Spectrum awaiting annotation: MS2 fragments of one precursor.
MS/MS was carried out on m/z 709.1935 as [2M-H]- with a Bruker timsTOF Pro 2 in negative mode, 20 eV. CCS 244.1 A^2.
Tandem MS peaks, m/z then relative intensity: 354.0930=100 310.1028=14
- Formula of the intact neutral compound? C15H18FN3O4S
- Canonical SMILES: CC(C)CCn1ccc(NS(=O)(=O)c2ccc(C(=O)O)c(F)c2)n1
